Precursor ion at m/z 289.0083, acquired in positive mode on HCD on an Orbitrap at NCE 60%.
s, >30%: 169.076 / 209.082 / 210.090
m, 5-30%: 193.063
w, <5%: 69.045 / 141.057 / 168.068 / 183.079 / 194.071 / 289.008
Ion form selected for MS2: [M+H]+. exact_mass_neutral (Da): 288.0011. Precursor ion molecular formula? C12H10BrN4+. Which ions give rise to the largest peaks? 210.090 C12H10N4+, 209.082 C12H9N4+, 193.063 C12H7N3+. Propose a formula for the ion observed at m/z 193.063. C12H7N3+. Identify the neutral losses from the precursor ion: Br (a bromine radical) to 210.090; BrH (hydrogen bromide) to 209.082. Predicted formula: C12H9BrN4. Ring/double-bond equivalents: 10. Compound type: Organoheterocyclic compounds > Indoles and derivatives. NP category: Alkaloids; Histidine alkaloids; Imidazole alkaloids. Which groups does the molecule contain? aniline nitrogen, benzene ring, indole, pyrimidine, aryl bromide. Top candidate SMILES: Nc1nccc(-c2c[nH]c3ccc(Br)cc23)n1. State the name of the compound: 4-(5-bromo-1H-indol-3-yl)pyrimidin-2-amine.
